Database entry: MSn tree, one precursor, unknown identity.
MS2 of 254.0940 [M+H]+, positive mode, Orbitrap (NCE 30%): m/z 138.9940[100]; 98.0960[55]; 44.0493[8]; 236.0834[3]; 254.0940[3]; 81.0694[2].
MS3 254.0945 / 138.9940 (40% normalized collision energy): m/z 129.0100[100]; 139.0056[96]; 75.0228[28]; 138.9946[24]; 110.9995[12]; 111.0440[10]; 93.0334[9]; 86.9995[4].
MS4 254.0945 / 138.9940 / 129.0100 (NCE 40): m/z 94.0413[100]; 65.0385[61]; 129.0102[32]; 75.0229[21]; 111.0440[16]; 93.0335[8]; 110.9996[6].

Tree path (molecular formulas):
C13H17ClNO2+, minus C6H13NO gives C7H4ClO+
Which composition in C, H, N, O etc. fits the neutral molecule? C13H16ClNO2
Enter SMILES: O=C(c1ccc(Cl)cc1)N1CCCCC1CO
